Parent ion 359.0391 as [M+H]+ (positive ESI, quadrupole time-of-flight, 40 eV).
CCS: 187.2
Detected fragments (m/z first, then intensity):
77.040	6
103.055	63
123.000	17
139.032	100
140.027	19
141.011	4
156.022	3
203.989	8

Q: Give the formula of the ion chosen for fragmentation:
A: C15H17Cl2N2O2S+
Q: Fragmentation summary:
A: 140.027 C7H7ClN+, 139.032 C6H7N2S+, 103.055 C8H7+
Q: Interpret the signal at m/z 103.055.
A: C8H7+
Q: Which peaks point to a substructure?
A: 77.040 = phenyl
Q: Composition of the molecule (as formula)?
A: C15H16Cl2N2O2S
Q: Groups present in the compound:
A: secondary amine; sulfonamide; benzene ring; aryl chloride
Q: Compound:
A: 2-chloro-4-({[1-(3-chlorophenyl)ethyl]amino}methyl)benzene-1-sulfonamide
Q: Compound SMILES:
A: c1cc(S(N)(=O)=O)c(Cl)cc1CNC(C)c1cccc(Cl)c1
